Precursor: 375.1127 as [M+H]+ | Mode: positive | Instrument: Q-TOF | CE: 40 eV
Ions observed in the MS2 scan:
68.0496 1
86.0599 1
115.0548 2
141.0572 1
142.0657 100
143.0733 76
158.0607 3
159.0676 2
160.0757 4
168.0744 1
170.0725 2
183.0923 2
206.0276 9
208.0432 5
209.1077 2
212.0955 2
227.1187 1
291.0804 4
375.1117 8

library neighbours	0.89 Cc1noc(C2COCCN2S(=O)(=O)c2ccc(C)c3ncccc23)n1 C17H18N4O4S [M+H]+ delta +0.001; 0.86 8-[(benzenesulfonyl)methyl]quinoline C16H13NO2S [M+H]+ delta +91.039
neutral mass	374.1049
formula	C17H18N4O4S
smiles	Cc1noc(C2CC(O)CN2S(=O)(=O)c2ccc(C)c3ncccc23)n1
